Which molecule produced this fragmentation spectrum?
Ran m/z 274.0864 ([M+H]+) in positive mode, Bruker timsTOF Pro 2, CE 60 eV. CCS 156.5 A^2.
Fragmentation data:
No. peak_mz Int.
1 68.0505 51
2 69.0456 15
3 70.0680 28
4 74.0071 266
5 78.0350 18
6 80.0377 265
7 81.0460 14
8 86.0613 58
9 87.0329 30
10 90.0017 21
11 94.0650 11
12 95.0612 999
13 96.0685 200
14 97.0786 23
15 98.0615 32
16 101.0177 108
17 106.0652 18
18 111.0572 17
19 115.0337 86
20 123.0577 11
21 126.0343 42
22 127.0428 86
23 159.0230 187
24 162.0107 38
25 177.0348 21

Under [M+H]+, neutral M equals 274.0864 - 1.0073 = 273.0791 Da.
Tolerance 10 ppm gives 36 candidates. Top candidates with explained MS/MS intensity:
C11H11N7S -2.0 ppm, 89%
C8H9F2N7O2 +2.0 ppm, 87%
C10H15N3O4S +2.9 ppm, 99%
C8H12FN7OS -6.2 ppm, 97%
Fragment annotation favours C10H15N3O4S, with a +2.9 ppm error and RDBE of 5.
Taking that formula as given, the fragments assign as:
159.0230 C5H7N2O2S+, loss of C5H9NO2
115.0337 C4H7N2S+, loss of C6H9NO4
101.0177 C3H5N2S+, loss of C7H11NO4
96.0685 C5H8N2+, loss of C5H8NO4S
95.0612 C5H7N2+, loss of C5H9NO4S
80.0377 C4H4N2+, loss of C6H12NO4S
74.0071 C2H4NS+, loss of C8H12N2O4
Bond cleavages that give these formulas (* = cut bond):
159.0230 *S(=O)(=O)c1cn(C)c(C)n1
96.0685 *c1cn(C)c(C)n1
95.0612 *c1cn(C)c(C)n1
Verdict: S(=O)(=O)(c1cn(C)c(C)n1)N1CCC(C(=O)O)C1 (formula C10H15N3O4S).
